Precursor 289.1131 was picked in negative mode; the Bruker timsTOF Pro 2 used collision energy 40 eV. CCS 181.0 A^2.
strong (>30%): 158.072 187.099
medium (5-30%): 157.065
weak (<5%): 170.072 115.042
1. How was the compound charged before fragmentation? [M-H]-
2. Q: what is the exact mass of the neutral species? 290.1201
3. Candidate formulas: C14H18N4OS (+0.8 ppm), C13H20ClFN2O2 (+2.2 ppm), C10H20F2O7 (+9.2 ppm); 28 CHNOPSFCl formulas within 10 ppm
4. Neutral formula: C14H18N4OS
5. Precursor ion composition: C14H17N4OS-
6. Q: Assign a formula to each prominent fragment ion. 187.099 C10H11N4-; 170.072 C10H8N3-; 158.072 C9H8N3-
7. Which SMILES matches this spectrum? CSC(C)C(=O)NCCc1nc(-c2ccccc2)n[nH]1
